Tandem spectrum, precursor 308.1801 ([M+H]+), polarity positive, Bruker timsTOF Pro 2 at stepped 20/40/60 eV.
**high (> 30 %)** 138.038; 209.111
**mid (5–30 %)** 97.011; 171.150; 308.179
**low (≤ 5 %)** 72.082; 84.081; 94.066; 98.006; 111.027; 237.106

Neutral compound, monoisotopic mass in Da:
307.1718
What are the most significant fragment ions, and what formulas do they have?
209.111 C11H17N2S+, 171.150 C9H19N2O+, 138.038 C7H8NS+
How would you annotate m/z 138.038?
C7H8NS+
Which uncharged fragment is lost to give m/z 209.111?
C5H9NO
Empirical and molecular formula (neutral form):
C16H25N3OS
Translate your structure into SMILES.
CC(C)C(NCc1nc2c(s1)CCC2)C(=O)N1CCCC1
